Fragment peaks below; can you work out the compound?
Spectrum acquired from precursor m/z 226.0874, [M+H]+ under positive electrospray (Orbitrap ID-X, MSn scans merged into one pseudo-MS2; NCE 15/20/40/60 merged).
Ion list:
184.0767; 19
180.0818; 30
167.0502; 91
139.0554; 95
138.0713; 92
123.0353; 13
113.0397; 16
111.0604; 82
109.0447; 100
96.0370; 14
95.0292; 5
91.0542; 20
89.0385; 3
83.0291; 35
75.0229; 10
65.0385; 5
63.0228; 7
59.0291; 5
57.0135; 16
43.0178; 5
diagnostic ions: 109.0447 = fluorobenzyl, 91.0542 = benzyl/tropylium
formula: C11H12FNO3
smiles: CC(=O)NC(C(=O)O)c1ccc(F)c(C)c1
